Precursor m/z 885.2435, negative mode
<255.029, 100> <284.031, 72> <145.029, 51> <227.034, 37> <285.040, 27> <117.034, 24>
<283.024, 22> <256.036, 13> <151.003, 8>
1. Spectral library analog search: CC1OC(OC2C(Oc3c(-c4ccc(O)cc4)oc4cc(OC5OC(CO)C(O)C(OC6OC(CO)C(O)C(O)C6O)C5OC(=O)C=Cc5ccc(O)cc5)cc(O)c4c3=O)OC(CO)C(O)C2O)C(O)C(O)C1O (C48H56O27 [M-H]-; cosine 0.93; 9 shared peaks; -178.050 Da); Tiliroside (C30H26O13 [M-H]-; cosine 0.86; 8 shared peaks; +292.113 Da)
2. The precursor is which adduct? [M-H]-
3. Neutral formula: C42H46O21
4. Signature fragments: 151.003 = flavonoid A-ring RDA ion (1,3A-)
5. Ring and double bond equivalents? 20
6. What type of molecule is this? Flavonoids / Flavonoid glycosides
7. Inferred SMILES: CC1OC(OCC2OC(Oc3c(-c4ccc(O)cc4)oc4cc(OC5OC(C)C(O)C(O)C5O)cc(O)c4c3=O)C(O)C(O)C2OC(=O)C=Cc2ccc(O)cc2)C(O)C(O)C1O
8. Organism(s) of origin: Eustoma exaltatum
9. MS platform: Orbitrap ID-X
10. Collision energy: 60% (normalized)
